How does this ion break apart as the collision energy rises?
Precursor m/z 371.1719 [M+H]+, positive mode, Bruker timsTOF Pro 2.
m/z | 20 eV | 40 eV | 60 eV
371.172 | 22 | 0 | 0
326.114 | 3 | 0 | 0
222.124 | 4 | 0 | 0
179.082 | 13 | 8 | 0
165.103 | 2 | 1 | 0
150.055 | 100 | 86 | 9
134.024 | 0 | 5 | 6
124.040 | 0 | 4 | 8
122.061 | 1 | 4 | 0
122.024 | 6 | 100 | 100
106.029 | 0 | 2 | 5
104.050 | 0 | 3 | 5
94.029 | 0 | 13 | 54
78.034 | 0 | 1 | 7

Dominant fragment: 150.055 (C8H8NO2+) at low energy, 122.024 (C6H4NO2+) at high energy.
Q: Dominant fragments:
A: 179.082 C9H11N2O2+; 150.055 C8H8NO2+; 122.024 C6H4NO2+; 94.029 C5H4NO+
Q: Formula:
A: C19H22N4O4
Q: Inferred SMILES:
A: CCOc1ncccc1C(=O)N1CC2CC1C2c1ocnc1C(=O)N(C)C
